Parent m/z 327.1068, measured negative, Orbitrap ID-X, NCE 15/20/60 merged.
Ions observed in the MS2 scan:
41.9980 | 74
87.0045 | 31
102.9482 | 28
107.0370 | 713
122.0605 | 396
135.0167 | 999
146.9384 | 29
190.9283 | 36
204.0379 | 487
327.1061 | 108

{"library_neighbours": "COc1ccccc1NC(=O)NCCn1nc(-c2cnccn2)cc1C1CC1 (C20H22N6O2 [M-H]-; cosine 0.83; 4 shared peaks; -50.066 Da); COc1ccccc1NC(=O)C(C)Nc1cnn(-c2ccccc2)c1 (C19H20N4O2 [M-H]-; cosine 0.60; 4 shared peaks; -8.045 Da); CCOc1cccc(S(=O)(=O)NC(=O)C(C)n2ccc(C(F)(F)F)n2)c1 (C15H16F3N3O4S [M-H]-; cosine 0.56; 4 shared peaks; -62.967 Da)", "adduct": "[M-H]-", "formula": "C14H15F3N4O2", "diagnostic_ions": "41.9980 = cyanate", "groups": "methoxy, urea, benzene ring, pyrazole, trifluoromethyl", "smiles": "FC(F)(F)c1ccn(CCNC(=O)Nc2cccc(OC)c2)n1"}
